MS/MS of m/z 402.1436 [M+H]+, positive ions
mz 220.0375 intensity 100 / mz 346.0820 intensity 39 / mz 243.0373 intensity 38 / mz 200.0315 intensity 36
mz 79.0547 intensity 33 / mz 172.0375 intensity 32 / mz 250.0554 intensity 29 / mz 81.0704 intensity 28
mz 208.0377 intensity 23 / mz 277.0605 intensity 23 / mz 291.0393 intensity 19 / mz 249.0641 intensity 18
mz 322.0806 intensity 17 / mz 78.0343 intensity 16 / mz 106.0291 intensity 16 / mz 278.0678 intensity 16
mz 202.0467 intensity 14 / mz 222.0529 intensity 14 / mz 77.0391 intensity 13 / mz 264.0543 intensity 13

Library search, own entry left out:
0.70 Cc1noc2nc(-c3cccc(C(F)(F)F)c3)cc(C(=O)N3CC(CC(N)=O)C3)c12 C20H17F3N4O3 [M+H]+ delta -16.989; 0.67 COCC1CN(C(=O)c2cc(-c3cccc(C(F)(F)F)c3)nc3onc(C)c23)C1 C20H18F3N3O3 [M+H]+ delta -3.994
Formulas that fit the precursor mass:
C21H18F3N3O2 (+3.0 ppm), C10H18F3N9O5 (-4.9 ppm), C13H25F5NO5P (-6.8 ppm); 139 CHNOPSFCl formulas within 10 ppm
Which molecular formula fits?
C21H18F3N3O2
Formula, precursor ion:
C21H19F3N3O2+
Which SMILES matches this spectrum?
Cc1noc2nc(-c3cccc(C(F)(F)F)c3)cc(C(=O)N3CC4CC3(C)C4)c12
Instrument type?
Bruker timsTOF Pro 2
Which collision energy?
60 eV
CCS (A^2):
194.3
